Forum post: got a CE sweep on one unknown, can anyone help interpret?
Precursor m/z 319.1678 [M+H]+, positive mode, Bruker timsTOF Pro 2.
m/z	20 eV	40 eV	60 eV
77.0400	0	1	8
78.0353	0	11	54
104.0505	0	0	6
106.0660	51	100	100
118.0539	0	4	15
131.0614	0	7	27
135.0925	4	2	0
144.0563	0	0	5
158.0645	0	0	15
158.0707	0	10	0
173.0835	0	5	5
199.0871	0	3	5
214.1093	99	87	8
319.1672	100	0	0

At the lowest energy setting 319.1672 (C18H19N6+) is the base peak; at the highest, 106.0660 (C7H8N+) is.
{"fragments": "214.1093 C11H12N5+, 118.0539 C7H6N2+, 106.0660 C7H8N+, 78.0353 C5H4N+", "formula": "C18H18N6", "smiles": "Cc1nc2c3ccccc3nc(N(C)C(C)c3ccccn3)n2n1"}
